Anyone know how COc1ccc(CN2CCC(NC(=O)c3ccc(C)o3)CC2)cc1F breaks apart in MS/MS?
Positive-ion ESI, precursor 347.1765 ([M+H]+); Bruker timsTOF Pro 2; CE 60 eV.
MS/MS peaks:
# HIGH (>30%)
139.056
# MID (5-30%)
124.032	109.045	105.034	96.037	77.039
# LOW (<5%)
91.054
Ion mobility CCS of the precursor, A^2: 185.3
